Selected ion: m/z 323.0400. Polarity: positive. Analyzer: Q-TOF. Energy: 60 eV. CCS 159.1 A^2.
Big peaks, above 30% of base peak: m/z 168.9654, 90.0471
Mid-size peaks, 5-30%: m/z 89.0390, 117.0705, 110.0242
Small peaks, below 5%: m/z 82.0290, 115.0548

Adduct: [M+H]+
Formula: C14H15BrN2O2
Precursor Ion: C14H16BrN2O2+
Fragments: 168.9654 C7H6Br+, 117.0705 C9H9+, 110.0242 C5H4NO2+, 90.0471 C7H6+, 89.0390 C7H5+, 82.0290 C4H4NO+
Rdbe: 8
Groups: amide; benzene ring; aryl bromide
Smiles: CC(Cc1ccccc1Br)NC(=O)Cc1ccon1
Name: N-[1-(2-bromophenyl)propan-2-yl]-2-(1,2-oxazol-3-yl)acetamide
